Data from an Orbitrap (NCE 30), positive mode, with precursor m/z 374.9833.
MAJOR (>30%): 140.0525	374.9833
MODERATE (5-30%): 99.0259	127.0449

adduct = [M+H]+
neutral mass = 373.9758
formula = C13H15BrN2O2S2
rdbe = 7
smiles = Cc1nc(C)c(CCNS(=O)(=O)c2ccc(Br)cc2)s1
